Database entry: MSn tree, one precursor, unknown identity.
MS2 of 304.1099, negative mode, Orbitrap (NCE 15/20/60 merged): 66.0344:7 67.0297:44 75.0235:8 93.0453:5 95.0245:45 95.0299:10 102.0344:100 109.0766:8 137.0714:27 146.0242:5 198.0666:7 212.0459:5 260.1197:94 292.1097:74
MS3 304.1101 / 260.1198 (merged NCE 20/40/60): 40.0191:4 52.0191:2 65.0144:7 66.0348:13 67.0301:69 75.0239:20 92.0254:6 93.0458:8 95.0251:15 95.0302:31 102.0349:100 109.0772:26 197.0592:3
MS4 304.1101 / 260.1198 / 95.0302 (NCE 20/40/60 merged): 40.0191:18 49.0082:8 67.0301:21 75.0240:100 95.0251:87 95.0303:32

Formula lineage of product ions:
C15H15FN3O3-, minus CO2 gives C14H15FN3O-, minus C8H11N3O gives C6H4F-
- Identify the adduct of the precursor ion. [M-H]-
- What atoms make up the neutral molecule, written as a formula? C15H16FN3O3
- Report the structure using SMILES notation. C(NC(=O)c1ccn(C(C)C)n1)(C(=O)O)c1ccccc1F
